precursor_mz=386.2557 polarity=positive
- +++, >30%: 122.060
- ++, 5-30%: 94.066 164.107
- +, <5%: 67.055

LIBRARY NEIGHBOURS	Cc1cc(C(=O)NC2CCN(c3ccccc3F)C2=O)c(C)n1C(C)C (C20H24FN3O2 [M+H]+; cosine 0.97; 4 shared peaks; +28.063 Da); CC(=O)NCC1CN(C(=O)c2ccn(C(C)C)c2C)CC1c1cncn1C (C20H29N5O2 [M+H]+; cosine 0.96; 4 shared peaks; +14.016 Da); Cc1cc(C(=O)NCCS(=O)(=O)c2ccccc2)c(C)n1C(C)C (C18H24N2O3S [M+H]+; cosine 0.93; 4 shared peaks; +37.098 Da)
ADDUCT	[M+H]+
FORMULA	C21H31N5O2
SMILES	Cc1cc(C(=O)N2CCCN(Cc3noc(C4CC4)n3)CC2)c(C)n1C(C)C
INSTRUMENT	Bruker timsTOF Pro 2
COLLISION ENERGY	60 eV
CCS	199.6
